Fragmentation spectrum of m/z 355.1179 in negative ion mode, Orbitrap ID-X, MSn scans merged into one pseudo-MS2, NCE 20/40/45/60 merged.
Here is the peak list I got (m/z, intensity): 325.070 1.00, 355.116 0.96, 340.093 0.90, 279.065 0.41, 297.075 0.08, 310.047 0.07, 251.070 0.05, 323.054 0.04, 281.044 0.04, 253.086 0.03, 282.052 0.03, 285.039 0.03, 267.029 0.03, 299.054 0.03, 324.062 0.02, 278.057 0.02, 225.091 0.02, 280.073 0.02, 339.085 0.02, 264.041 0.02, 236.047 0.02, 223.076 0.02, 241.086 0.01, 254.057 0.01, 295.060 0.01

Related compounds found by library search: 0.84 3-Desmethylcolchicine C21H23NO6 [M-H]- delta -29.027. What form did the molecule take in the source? [M-H]-. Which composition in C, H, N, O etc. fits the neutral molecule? C20H20O6. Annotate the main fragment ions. 340.093 C19H16O6-, 325.070 C18H13O6-, 310.047 C17H10O6-, 297.075 C17H13O5-, 279.065 C17H11O4-.
